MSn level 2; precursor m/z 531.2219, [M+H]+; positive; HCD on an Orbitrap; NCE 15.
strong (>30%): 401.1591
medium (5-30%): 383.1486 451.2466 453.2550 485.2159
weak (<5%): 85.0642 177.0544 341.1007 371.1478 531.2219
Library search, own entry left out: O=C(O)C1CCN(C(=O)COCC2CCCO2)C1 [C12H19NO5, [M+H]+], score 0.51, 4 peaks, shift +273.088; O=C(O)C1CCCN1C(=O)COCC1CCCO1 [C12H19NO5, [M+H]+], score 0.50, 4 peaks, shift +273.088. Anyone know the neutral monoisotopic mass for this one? 530.2152. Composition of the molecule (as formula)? C28H34O10. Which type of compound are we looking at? Phenylpropanoids and polyketides > Tannins. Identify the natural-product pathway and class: Shikimates and Phenylpropanoids / Lignans. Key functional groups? lactone, alcohol, methoxy, benzene ring. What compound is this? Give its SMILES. COc1cc2c(c(OC)c1OC)-c1c3cc4c(c1OCC(C)C(C)(O)C(=O)OC2C(C)(O)C(C)C3)OCO4. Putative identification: Gomisin D.
